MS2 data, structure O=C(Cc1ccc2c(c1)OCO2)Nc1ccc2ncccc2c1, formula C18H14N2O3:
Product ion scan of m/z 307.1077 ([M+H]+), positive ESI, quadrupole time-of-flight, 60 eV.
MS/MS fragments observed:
**S [above 30% of base peak]** 171.0563 [C10H7N2O+],145.0770 [C9H9N2+],117.0583 [C8H7N+],128.0503 [C9H6N+]
**M [5-30%]** 116.0502 [C8H6N+],135.0449 [C8H7O2+],144.0691 [C9H8N2+],77.0391 [C6H5+],143.0609 [C9H7N2+],91.0551 [C7H7+],146.0616 [C9H8NO+],101.0395 [C8H5+],89.0393 [C7H5+]
**W [below 5%]** 105.0343 [C7H5O+],142.0522 [C9H6N2+],79.0546 [C6H7+]
